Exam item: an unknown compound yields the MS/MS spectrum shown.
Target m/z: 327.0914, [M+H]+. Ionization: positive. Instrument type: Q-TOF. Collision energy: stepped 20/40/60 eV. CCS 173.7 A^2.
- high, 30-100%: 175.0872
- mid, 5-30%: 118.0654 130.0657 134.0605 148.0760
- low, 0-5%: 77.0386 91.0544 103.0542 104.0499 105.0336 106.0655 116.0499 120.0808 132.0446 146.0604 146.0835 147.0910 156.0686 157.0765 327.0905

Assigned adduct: [M+H]+. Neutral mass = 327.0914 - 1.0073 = 326.0841 Da.
Formula: C16H14N4O2S, +1.2 ppm, RDBE 12 (one of 82 candidates at 10 ppm).
Given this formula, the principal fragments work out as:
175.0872 C10H11N2O+, loss of C6H4N2OS
157.0765 C10H9N2+, loss of C6H6N2O2S
148.0760 C9H10NO+, loss of C7H5N3OS
134.0605 C8H8NO+, loss of C8H7N3OS
130.0657 C9H8N+, loss of C7H7N3O2S
120.0808 C8H10N+, loss of C8H5N3O2S
118.0654 C8H8N+, loss of C8H7N3O2S
106.0655 C7H8N+, loss of C9H7N3O2S
Our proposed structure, O=C1NCCN(Cc2nc(-c3cccs3)no2)c2ccccc21, matches the formula C16H14N4O2S.
